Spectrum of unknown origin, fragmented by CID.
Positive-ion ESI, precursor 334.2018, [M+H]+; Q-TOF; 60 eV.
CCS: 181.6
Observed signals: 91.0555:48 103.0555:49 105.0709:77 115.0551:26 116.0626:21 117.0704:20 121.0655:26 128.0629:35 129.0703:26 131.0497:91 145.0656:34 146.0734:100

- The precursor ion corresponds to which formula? C19H28NO4+
- Exercise: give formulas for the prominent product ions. 146.0734 C10H10O+; 131.0497 C9H7O+; 105.0709 C8H9+
- Peak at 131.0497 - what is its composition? C9H7O+
- Lost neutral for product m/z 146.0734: C9H18NO3
- What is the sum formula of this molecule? C19H27NO4
- Rings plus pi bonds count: 7
- Suggested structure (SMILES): COCC1(CO)CCN(C(=O)C2(c3ccc(C)c(OC)c3)CC2)C1
